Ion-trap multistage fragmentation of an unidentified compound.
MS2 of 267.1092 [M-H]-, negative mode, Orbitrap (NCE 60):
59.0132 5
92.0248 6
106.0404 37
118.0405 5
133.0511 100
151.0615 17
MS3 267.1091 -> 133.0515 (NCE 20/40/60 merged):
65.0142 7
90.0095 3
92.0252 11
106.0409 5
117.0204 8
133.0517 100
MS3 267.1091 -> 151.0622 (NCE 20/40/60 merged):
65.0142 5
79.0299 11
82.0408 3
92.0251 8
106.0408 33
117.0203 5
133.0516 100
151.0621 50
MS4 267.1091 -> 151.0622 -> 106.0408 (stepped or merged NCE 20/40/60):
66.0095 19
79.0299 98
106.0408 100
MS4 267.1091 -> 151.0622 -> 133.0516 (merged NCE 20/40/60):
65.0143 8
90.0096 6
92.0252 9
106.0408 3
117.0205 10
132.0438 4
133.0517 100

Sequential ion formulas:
C11H15N4O4- -(C5H10O4)-> C6H5N4-
C11H15N4O4- -(C5H8O3)-> C6H7N4O- -(CH3NO)-> C5H4N3-
C11H15N4O4- -(C5H8O3)-> C6H7N4O- -(H2O)-> C6H5N4-
Q: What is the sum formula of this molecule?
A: C11H16N4O4
Q: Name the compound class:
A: Imidazodiazepines
Q: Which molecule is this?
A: pentostatin
Q: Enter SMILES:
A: n1(C2CC(O)C(CO)O2)cnc2c1NC=NCC2O
Q: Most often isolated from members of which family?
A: Streptomycetaceae
